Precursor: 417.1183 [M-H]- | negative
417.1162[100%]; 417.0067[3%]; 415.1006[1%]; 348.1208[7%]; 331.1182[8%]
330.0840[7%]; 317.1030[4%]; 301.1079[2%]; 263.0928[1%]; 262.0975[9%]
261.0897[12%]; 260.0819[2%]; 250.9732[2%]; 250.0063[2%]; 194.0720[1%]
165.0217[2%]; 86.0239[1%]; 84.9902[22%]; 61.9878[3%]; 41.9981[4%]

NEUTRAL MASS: 418.1253
FORMULA: C20H17F3N4O3
DIAGNOSTIC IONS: 41.9981 = cyanate
SMILES: O=C(NCCO)c1cccc(-c2cc(Nc3ccc(OC(F)(F)F)cc3)ncn2)c1
NAME: GNF-5
INSTRUMENT: Orbitrap ID-X, MSn scans merged into one pseudo-MS2
COLLISION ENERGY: merged NCE 20/40/45/60
